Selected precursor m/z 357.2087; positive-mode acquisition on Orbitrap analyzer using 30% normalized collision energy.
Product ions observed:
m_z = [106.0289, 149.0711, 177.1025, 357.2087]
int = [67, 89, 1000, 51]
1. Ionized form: [M+H]+
2. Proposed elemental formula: C20H25FN4O
3. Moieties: amide, tertiary amine, aniline nitrogen, benzene ring, pyridine, piperazine, aryl fluoride
4. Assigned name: Niaprazine
5. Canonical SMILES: CC(CCN1CCN(c2ccc(F)cc2)CC1)NC(=O)c1cccnc1
